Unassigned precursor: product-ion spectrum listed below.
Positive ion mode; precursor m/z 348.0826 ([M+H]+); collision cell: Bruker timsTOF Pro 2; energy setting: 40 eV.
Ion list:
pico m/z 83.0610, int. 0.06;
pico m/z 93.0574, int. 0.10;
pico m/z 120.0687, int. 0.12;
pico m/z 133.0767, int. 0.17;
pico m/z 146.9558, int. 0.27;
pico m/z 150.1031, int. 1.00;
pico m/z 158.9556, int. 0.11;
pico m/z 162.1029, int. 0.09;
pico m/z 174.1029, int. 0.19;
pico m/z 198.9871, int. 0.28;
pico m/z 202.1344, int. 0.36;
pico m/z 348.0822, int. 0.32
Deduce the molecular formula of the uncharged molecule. C15H18BrN5. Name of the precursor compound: N-{[1-(4-bromo-1H-pyrazol-1-yl)cyclopropyl]methyl}-2-cyclopropyl-6-methylpyrimidin-4-amine. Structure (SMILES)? Cc1cc(NCC2(n3cc(Br)cn3)CC2)nc(C2CC2)n1.
